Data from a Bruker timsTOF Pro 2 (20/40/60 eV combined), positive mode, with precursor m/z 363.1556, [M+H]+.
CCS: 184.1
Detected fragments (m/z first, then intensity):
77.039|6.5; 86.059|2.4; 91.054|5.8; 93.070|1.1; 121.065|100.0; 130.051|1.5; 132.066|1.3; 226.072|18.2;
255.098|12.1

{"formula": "C18H22N2O6", "groups": "carboxylic acid; amide; lactam; methoxy; benzene ring; morpholine", "smiles": "COc1ccc(CN2CC(C(=O)N3CCOC(C(=O)O)C3)CC2=O)cc1"}
